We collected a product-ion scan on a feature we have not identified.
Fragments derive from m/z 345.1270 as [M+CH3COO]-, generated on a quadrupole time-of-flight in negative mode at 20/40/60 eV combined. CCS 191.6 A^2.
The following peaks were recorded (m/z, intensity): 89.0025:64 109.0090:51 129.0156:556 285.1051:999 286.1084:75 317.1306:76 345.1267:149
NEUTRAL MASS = 286.1129
PRECURSOR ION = C15H19F2N2O5-
FORMULA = C13H16F2N2O3
GROUPS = amide; methoxy; secondary amine; benzene ring; morpholine; aryl fluoride
SMILES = COc1c(F)ccc(F)c1C(=O)NCC1CNCCO1
NAME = 3,6-difluoro-2-methoxy-N-[(morpholin-2-yl)methyl]benzamide
